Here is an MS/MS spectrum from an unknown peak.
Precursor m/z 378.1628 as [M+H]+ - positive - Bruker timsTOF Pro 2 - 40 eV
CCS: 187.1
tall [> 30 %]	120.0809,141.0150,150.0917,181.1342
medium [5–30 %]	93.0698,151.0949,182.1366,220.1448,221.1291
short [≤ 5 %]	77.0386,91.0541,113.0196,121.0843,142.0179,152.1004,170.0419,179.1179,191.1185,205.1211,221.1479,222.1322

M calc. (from [M+H]+): 378.1628 - 1.0073 = 377.1555 Da
For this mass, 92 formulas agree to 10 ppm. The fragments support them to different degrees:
C19H21F2N3O3 +1.1 ppm, 100%
C14H19N9O4 -1.3 ppm, 100%
C16H22F3N3O4 -1.9 ppm, 100%
C11H20FN9O5 -4.3 ppm, 100%
Fragments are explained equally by C19H21F2N3O3 and C14H19N9O4; identified formula C19H21F2N3O3 (+1.1 ppm, RDBE 10).
Key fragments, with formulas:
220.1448 C12H18N3O+, loss of C7H4F2O2
170.0419 C8H6F2NO+, loss of C11H16N2O2
150.0917 C9H12NO+, loss of C10H10F2N2O2
141.0150 C7H3F2O+, loss of C12H19N3O2
120.0809 C8H10N+, loss of C11H12F2N2O3
77.0386 C6H5+, loss of C13H17F2N3O3; phenyl
Possible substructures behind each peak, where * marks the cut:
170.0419 *CNC(=O)c1cc(F)cc(F)c1
150.0917 *Cc1ncc(C)c(OC)c1C
141.0150 *C(=O)c1cc(F)cc(F)c1
120.0809 *Cc1ncc(C)c(*)c1C
Assigned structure COc1c(C)cnc(CN(C)C(=O)CNC(=O)c2cc(F)cc(F)c2)c1C; molecular formula C19H21F2N3O3.
